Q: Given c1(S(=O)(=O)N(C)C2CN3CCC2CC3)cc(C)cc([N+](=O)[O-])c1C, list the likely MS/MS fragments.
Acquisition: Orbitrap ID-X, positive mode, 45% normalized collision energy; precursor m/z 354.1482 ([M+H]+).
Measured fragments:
68.049,43 = C4H6N+
71.073,34 = C4H9N+
83.073,100 = C5H9N+
84.080,73 = C5H10N+
96.080,65 = C6H10N+
110.096,37 = C7H12N+
125.107,44 = C7H13N2+
140.130,59 = C8H16N2+
